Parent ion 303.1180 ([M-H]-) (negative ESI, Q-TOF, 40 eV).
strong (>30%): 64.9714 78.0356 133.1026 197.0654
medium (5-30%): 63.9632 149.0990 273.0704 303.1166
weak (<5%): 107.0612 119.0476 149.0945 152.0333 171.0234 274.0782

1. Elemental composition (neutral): C16H20N2O2S
2. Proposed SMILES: CCC(C)c1ccc(S(=O)(=O)NCc2ccncc2)cc1
